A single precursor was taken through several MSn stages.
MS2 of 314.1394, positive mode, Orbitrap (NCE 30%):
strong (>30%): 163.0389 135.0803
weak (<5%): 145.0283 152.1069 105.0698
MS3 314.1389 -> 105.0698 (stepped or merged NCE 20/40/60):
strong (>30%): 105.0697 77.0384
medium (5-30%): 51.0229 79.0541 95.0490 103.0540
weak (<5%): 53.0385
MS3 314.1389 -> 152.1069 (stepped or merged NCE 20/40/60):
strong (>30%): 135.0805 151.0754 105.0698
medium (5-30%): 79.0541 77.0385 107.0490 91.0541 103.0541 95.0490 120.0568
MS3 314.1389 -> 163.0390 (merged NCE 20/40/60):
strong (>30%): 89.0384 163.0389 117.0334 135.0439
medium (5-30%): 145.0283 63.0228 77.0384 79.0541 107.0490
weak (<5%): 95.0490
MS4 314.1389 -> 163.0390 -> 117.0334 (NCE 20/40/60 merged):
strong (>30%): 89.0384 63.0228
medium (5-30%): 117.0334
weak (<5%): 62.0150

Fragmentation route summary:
C18H20NO4+ -(C10H11NO4)-> C8H9+
C18H20NO4+ -(C9H6O3)-> C9H14NO+
C18H20NO4+ -(C9H13NO)-> C9H7O3+ -(CH2O2)-> C8H5O+
adduct: [M+H]+
formula: C18H19NO4
class: Benzenoids / Phenols
smiles: COc1ccc(CCNC(=O)C=Cc2ccc(O)c(O)c2)cc1
name: N-Caffeoyl O-methyltyramine
